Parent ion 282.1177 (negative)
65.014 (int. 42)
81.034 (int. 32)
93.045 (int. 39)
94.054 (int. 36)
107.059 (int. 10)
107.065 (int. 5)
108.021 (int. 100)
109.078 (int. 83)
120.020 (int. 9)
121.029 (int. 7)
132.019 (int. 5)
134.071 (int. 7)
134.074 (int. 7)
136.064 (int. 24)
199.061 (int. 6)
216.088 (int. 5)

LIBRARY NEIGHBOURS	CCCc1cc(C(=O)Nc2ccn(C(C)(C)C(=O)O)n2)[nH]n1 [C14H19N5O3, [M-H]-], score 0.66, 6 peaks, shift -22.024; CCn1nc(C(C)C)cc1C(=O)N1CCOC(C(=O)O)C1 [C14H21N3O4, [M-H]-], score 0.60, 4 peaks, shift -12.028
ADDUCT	[M-H]-
NEUTRAL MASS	283.1245
FORMULA	C12H15F2N5O
FRAGMENTS	199.061 C10H7N4O-; 134.071 C7H8N3-; 121.029 C5H3N3O-; 120.020 C5H2N3O-; 109.078 C6H9N2-; 108.021 C4H2N3O-; 93.045 C5H5N2-; 65.014 C3HN2-
GROUPS	amide; pyrazole
SMILES	CC(C)c1cc(C(=O)Nc2cnn(CC(F)F)c2)n[nH]1
NAME	N-[1-(2,2-difluoroethyl)-1H-pyrazol-4-yl]-5-(propan-2-yl)-1H-pyrazole-3-carboxamide
INSTRUMENT	Bruker timsTOF Pro 2
COLLISION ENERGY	60 eV
CCS	169.9
